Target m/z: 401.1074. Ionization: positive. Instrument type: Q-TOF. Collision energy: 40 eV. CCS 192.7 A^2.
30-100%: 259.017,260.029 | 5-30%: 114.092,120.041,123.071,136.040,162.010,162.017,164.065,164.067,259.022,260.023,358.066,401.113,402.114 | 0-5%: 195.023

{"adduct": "[M+Na]+", "formula": "C17H22N4O2S2", "smiles": "C1(n2c(Cc3cccs3)nnc2SC(C)C(=O)N2CCOCC2)CC1", "name": "2-({4-cyclopropyl-5-[(thiophen-2-yl)methyl]-4H-1,2,4-triazol-3-yl}sulfanyl)-1-(morpholin-4-yl)propan-1-one"}
